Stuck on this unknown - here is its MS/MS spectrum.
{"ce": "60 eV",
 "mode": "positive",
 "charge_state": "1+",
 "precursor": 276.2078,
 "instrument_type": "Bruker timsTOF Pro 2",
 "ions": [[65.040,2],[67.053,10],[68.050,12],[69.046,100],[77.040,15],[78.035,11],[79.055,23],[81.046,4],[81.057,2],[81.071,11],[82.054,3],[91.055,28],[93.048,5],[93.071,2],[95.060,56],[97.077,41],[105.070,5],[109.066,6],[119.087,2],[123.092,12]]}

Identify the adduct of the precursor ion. [M+H]+
Molecular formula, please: C16H25N3O
Q: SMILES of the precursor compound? CCn1cc(C(C)NC2C3CCOC3C23CCC3)cn1
